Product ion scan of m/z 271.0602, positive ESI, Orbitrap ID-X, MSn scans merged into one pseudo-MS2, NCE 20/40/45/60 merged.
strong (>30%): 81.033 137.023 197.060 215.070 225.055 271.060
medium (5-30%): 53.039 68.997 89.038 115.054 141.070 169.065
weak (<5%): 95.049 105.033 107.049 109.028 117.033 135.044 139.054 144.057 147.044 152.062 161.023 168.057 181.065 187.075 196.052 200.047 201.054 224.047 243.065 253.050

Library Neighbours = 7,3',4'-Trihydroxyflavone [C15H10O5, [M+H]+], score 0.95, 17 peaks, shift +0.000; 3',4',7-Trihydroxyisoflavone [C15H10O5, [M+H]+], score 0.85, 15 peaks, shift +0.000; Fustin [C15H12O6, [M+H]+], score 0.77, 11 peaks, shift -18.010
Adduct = [M+H]+
Formula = C15H10O5
Diagnostic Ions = 105.033 = benzoyl
Class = Phenylpropanoids and polyketides > Aurone flavonoids
Name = Sulfuretin
Smiles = c1(C=C2Oc3cc(O)ccc3C2=O)ccc(O)c(O)c1
